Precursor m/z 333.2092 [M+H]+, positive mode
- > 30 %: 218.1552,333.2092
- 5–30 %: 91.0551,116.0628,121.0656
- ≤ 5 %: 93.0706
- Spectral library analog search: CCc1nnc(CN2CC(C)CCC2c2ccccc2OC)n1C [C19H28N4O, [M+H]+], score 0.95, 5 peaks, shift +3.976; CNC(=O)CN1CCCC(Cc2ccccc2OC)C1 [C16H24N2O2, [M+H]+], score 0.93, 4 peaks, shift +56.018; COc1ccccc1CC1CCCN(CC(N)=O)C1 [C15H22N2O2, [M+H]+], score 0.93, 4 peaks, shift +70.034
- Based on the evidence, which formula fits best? C18H25FN4O
- Assigned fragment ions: 218.1552 C14H20NO+, 121.0656 C8H9O+, 116.0628 C4H7FN3+
- Which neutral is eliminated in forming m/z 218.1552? C4H6FN3
- What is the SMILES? COc1ccccc1C1CCC(C)CN1Cc1ncnn1CCF
- Identified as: 1-{[1-(2-fluoroethyl)-1H-1,2,4-triazol-5-yl]methyl}-2-(2-methoxyphenyl)-5-methylpiperidine
- MS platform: Bruker timsTOF Pro 2
- Which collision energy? stepped 20/40/60 eV
- Collision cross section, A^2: 174.8
